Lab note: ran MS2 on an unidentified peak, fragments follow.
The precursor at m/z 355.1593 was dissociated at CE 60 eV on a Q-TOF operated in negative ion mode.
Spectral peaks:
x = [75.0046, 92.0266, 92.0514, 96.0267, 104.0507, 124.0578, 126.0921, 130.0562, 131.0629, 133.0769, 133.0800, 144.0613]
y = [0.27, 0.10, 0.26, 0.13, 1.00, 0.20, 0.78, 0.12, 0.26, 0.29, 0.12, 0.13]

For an [M-H]- ion, the uncharged species has mass 355.1593 + 1.0073 = 356.1666 Da.
Got 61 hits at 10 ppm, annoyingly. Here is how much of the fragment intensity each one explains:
C9H22F2N10OS -0.3 ppm, 100%
C16H22F2N4O3 +1.6 ppm, 100%
C9H19F3N10O2 +6.0 ppm, 100%
Coverage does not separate C16H22F2N4O3 from C9H19F3N10O2; the formula is C16H22F2N4O3 (+1.6 ppm, RDBE 7).
Product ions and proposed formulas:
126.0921 C7H12NO-, loss of C9H9F2N3O2
104.0507 C7H6N-, loss of C9H15F2N3O3
Here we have 5-(difluoromethyl)-1-[1-(3,3-dimethylcyclobutanecarbonyl)piperidin-4-yl]-1H-1,2,3-triazole-4-carboxylic acid, C16H22F2N4O3, whose SMILES is CC1(C)CC(C(=O)N2CCC(n3nnc(C(=O)O)c3C(F)F)CC2)C1.
